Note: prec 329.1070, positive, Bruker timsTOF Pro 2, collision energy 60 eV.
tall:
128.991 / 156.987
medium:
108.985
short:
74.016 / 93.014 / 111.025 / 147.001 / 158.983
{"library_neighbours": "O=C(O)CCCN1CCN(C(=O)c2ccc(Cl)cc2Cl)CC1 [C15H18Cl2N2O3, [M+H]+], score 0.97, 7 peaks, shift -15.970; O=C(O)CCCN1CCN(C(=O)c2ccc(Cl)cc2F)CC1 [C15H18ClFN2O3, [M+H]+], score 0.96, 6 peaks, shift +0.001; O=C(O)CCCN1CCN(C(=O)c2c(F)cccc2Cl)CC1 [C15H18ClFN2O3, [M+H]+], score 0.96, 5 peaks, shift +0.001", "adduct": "[M+H]+", "neutral_mass": "328.0990", "formula": "C15H18ClFN2O3", "smiles": "CNC(=O)CC1(O)CCCN(C(=O)c2ccc(F)cc2Cl)C1"}
